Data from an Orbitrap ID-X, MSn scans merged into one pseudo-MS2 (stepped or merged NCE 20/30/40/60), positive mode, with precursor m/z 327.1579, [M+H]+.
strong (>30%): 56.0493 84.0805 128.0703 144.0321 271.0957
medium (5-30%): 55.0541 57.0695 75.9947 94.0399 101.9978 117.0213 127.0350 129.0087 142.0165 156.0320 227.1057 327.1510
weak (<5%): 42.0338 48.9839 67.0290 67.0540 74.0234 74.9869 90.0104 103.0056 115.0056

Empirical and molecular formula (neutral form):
C15H23ClN4O2
Which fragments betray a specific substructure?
84.0805 = tetrahydropyridinium (piperidine type); 57.0695 = butyl cation
What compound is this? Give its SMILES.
C(=O)(OC(C)(C)C)N1CCC(N(C)c2ncc(Cl)cn2)CC1
